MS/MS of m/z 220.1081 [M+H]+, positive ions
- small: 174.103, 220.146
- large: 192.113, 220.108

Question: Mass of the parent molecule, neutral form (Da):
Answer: 219.1008
Question: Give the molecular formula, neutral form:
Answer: C11H13N3O2
Question: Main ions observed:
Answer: 192.113 C10H14N3O+
Question: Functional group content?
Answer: carboxylic acid; pyrazole; pyrimidine
Question: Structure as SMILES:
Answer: Cc1cc(C(=O)O)nc2c(C(C)C)cnn12
Question: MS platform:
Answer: Orbitrap ID-X
Question: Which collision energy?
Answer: 20% (normalized)
